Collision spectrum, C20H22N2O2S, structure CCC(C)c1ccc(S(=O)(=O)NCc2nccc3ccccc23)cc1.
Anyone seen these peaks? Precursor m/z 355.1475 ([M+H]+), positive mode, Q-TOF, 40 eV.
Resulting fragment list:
#m/z;Abundance;annotation
91.054;11;C7H7+
105.070;9;C8H9+
115.055;36;C9H7+
130.066;6;C9H8N+
133.102;11;C10H13+
142.066;100;C10H8N+
156.069;7;C10H8N2+
157.077;46;C10H9N2+
